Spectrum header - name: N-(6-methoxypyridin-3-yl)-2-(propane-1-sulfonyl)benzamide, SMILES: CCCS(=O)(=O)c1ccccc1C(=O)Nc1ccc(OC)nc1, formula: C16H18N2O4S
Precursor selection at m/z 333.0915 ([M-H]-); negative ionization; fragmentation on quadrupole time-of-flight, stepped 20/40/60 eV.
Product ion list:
over 30%: [108.034 [C5H4N2O-],209.028 [C10H9O3S-]]
5 to 30%: [108.005 [C6H4S-],123.057 [C6H7N2O-],130.042,145.067]
up to 5%: [107.018 [C3H7O2S-],194.003]
CCS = 178.6
